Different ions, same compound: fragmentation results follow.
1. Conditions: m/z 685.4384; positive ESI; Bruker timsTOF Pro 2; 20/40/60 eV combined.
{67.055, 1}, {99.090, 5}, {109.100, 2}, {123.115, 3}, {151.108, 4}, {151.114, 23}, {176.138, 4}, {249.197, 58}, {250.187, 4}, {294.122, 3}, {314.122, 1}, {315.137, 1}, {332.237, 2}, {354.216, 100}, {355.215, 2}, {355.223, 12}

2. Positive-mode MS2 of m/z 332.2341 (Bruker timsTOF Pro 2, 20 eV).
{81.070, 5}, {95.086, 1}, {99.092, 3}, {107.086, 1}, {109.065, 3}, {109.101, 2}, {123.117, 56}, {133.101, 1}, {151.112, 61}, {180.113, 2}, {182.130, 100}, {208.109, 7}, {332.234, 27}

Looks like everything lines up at 331.2246 from 685.4384 as [2M+Na]+; 331.2268 from 332.2341 as [M+H]+ neutral.
Q: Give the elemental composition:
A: C19H29N3O2
Q: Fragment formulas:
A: from the [M+H]+ precursor, 208.109 C10H14N3O2+, 182.130 C9H16N3O+, 151.112 C10H15O+, 123.117 C9H15+, 81.070 C6H9+
Q: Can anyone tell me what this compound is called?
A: 1-[2,2-dimethyl-3-(2-methylprop-1-en-1-yl)cyclopropanecarbonyl]-4-[(5-methyl-1,2-oxazol-3-yl)methyl]piperazine
Q: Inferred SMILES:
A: C1CN(Cc2cc(C)on2)CCN1C(=O)C1C(C=C(C)C)C1(C)C
